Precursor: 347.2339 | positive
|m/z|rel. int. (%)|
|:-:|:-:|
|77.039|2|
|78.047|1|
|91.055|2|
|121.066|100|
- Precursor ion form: [M+H]+
- Monoisotopic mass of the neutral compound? 346.2256
- Which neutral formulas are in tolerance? C19H35ClO3 (-2.5 ppm), C20H30N2O3 (+2.8 ppm), C18H32F2N2S (+3.5 ppm), C10H28F2N8O3 (+4.0 ppm), C25H30O (-8.8 ppm); 20 CHNOPSFCl formulas within 10 ppm
- Which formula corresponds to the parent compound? C20H30N2O3
- Proposed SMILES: C(c1ccc(OC)cc1)N1CCCN(C(=O)CC2CCCCO2)CC1
- Instrument: Bruker timsTOF Pro 2
- Energy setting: 40 eV
- CCS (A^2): 181.6
